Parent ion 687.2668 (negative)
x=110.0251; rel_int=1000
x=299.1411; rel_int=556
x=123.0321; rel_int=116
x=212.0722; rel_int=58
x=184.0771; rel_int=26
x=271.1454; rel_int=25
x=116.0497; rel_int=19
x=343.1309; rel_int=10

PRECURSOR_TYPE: [2M-H]-
What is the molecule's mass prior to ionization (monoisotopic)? 344.1372
What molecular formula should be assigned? C18H20N2O5
Any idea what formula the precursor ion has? C36H39N4O10-
Predicted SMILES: O=C(O)c1coc(C(=O)NCC(c2ccccc2)N2CCOCC2)c1
Instrument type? Bruker timsTOF Pro 2
Which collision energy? 60 eV
CCS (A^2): 270.3
